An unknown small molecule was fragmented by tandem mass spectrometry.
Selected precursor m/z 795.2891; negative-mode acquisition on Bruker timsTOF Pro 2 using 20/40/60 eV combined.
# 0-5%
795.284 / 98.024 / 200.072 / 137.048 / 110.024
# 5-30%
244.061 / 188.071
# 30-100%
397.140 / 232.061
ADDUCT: [2M-H]-
FORMULA: C21H22N2O6
SMILES: COc1ccc(N2CC(C(=O)NCc3cccc(C(=O)O)c3)CC2=O)cc1OC
